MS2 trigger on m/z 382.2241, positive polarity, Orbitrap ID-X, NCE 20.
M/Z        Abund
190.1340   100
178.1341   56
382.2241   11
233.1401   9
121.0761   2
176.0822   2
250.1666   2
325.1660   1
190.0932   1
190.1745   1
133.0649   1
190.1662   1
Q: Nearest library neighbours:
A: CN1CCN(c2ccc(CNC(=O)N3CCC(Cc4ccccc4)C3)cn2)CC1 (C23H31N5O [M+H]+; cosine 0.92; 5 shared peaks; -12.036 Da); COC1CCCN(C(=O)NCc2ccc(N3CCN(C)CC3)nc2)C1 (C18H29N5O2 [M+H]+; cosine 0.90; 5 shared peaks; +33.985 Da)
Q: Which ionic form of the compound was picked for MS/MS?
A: [M+H]+
Q: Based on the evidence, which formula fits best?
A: C21H27N5O2
Q: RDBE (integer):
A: 11
Q: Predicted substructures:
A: alcohol; tertiary amine; urea; benzene ring; pyridine; piperazine
Q: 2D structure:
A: CN1CCN(c2ccc(CNC(=O)NC3c4ccccc4CC3O)cn2)CC1
